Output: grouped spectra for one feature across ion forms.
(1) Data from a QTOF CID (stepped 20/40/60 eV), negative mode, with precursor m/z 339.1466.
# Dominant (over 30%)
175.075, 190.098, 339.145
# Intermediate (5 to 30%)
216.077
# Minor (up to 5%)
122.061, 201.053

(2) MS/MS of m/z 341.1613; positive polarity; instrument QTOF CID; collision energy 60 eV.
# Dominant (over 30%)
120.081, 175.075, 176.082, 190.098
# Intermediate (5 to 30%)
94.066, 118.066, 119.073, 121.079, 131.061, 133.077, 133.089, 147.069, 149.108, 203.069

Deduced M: 340.1539 from 339.1466 as [M-H]-, 340.1540 from 341.1613 as [M+H]+.
Formula	C18H20N4O3
Fragments	from the [M+H]+ precursor, 190.098 C10H12N3O+; 176.082 C9H10N3O+; 120.081 C8H10N+; 119.073 C8H9N+; 118.066 C8H8N+
Smiles	COc1cccc(NC(=O)Cc2c(C)nc3c(c2C)c(=O)[nH]n3C)c1
